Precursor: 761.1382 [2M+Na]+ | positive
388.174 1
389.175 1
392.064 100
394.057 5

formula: C16H20ClN3OS2
instrument: Bruker timsTOF Pro 2
collision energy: 20 eV
ccs: 272.2
